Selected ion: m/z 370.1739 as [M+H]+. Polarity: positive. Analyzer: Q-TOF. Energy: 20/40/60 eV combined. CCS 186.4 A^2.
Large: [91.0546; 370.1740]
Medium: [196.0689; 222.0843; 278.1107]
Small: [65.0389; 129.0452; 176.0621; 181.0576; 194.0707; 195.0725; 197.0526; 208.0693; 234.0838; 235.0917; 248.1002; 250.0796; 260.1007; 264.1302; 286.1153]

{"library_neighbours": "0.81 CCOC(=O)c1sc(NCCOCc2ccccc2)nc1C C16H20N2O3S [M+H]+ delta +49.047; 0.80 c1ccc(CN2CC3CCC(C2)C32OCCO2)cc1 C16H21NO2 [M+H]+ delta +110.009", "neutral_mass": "369.1653", "formula": "C21H21F2N3O", "fragments": "278.1107 C14H14F2N3O+, 196.0689 C9H8F2N3+, 91.0546 C7H7+", "diagnostic_ions": "91.0546 = benzyl/tropylium", "groups": "benzene ring, pyrimidine", "smiles": "FC(F)c1nc(N(Cc2ccccc2)CC2CCCO2)c2ccccc2n1"}
